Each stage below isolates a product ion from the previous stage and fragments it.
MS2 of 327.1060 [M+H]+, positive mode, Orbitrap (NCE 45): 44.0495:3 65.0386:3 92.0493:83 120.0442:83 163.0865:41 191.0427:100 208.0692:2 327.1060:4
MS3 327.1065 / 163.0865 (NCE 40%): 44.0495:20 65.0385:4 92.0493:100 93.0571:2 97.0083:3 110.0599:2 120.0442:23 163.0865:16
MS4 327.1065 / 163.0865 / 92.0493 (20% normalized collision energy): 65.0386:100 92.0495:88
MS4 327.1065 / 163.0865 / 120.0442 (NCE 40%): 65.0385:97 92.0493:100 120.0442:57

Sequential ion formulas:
C14H14F3N4O2+, minus C5H3F3N2O gives C9H11N2O+, minus C3H5NO gives C6H6N+
C14H14F3N4O2+, minus C5H3F3N2O gives C9H11N2O+, minus C2H5N gives C7H6NO+
Q: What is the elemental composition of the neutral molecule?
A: C14H13F3N4O2
Q: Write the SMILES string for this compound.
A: O=C(Cc1cccnc1)NCCn1nc(C(F)(F)F)ccc1=O
